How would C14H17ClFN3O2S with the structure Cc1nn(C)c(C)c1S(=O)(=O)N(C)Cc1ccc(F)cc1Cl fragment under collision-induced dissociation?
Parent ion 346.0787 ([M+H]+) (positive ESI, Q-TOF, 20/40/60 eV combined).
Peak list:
109.076 / 15 [C6H9N2+], 110.084 / 65 [C6H10N2+], 125.071 / 12, 143.006 / 62 [C7H5ClF+], 173.038 / 11 [C6H9N2O2S+], 346.080 / 100 [C14H18ClFN3O2S+]
Collision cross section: 168.2
